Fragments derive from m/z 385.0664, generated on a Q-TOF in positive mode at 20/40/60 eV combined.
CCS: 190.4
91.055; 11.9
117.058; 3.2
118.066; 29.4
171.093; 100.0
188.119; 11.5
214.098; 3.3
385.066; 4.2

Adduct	[M+H]+
Neutral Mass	384.0586
Formula	C18H17BrN4O
Fragments	214.098 C12H12N3O+, 188.119 C11H14N3+, 171.093 C11H11N2+
Smiles	CC(NC(=O)Nc1ccc(Br)cc1)c1nc(-c2ccccc2)c[nH]1
Name	1-(4-bromophenyl)-3-[1-(4-phenyl-1H-imidazol-2-yl)ethyl]urea
